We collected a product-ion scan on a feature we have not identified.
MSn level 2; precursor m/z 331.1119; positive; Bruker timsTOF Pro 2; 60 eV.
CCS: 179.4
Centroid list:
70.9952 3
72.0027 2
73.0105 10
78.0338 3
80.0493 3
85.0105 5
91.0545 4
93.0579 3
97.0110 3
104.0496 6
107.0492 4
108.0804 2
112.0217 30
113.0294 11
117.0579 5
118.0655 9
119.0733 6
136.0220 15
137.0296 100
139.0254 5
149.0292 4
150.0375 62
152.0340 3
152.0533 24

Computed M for [M+H]+: 331.1119 - 1.0073 = 330.1046
Formula: C17H18N2O3S, +2.5 ppm, RDBE 10 (one of 75 candidates at 10 ppm).
Interpretation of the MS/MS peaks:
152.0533 C8H10NS+, loss of C9H9NO3
150.0375 C8H8NS+, loss of C9H11NO3
137.0296 C7H7NS+, loss of C10H12NO3
136.0220 C7H6NS+, loss of C10H13NO3
112.0217 C5H6NS+, loss of C12H13NO3
Observed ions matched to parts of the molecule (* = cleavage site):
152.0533 *C(c1ncc(C)s1)C1CC1
150.0375 *C(c1ncc(C)s1)C1CC1
137.0296 *c1cnc(C(*)C2CC2)s1
136.0220 *c1cnc(C(*)C2CC2)s1
Formula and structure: C17H18N2O3S; Cc1cnc(C(NC(=O)Cc2ccc(C(=O)O)cc2)C2CC2)s1
The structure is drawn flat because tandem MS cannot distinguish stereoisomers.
